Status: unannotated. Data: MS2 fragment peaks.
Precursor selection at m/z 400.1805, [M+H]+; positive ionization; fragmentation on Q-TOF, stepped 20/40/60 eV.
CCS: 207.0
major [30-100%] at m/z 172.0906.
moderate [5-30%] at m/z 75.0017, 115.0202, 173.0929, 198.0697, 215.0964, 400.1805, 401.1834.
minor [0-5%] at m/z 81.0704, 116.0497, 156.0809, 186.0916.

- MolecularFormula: C20H25N5O2S
- Which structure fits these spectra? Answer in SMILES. CC(C)CCc1nnc(NC(=O)NC2(c3ccc(C#N)cc3)CCOCC2)s1
- Record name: 1-[4-(4-cyanophenyl)oxan-4-yl]-3-[5-(3-methylbutyl)-1,3,4-thiadiazol-2-yl]urea
